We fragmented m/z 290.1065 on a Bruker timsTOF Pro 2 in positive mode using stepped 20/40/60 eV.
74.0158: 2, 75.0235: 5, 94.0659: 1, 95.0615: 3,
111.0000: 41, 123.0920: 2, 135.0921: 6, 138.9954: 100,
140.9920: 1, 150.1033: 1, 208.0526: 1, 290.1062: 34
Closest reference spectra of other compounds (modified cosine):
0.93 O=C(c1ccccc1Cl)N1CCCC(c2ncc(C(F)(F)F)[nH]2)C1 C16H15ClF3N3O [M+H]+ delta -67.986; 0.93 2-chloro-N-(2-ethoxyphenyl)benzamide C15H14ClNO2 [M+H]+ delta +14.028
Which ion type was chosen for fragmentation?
[M+H]+
Which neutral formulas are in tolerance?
C7H14F3N5O4 (-2.0 ppm), C15H16ClN3O (+3.6 ppm), C10H21F2NO2S2 (+3.6 ppm), C10H16FN5O2S (-5.7 ppm), C9H17F2NO7 (+6.6 ppm); 33 CHNOPSFCl formulas within 10 ppm
Neutral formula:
C15H16ClN3O
Annotate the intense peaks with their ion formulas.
138.9954 C7H4ClO+; 135.0921 C8H11N2+; 111.0000 C6H4Cl+; 95.0615 C5H7N2+; 75.0235 C6H3+
Key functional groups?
amide, benzene ring, pyrrolidine, pyrazole, aryl chloride
Please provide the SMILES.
Cn1cc(C2CCN(C(=O)c3ccc(Cl)cc3)C2)cn1
